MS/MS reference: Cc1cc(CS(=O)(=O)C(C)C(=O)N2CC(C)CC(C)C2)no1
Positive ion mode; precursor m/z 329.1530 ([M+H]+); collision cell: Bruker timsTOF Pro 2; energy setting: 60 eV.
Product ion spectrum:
strong (>30%): 98.0968 154.1234
medium (5-30%): 70.0654 81.0702 84.0810 96.0448 112.1127 114.1284 140.1075
weak (<5%): 79.0542 82.0291 82.0666 97.0524 98.0601 126.0916 140.1439
